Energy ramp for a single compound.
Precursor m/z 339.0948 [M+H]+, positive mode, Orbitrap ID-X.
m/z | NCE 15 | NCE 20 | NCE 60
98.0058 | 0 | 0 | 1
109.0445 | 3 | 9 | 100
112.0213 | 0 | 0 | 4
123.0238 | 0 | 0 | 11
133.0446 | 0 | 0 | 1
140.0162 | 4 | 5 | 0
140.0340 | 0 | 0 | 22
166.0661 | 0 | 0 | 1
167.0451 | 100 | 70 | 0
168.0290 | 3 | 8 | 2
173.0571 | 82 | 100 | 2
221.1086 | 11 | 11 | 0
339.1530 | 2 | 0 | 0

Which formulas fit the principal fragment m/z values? 173.0571 C9H8F3+, 167.0451 C7H7N2O3+. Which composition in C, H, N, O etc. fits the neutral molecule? C16H13F3N2O3. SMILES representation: n1cc(C(=O)O)ccc1C(=O)NC(CC(F)(F)F)c1ccccc1.
